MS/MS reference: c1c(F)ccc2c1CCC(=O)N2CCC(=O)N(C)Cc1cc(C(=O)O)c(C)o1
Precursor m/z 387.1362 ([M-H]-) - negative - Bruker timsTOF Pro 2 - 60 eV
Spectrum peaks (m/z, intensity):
+++, over 30%: [112.041, 162.036, 164.052]
++, 5 to 30%: [134.041, 136.057, 142.030, 144.046, 146.041]
+, up to 5%: [97.017, 175.087]
Ion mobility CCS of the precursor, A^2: 186.0
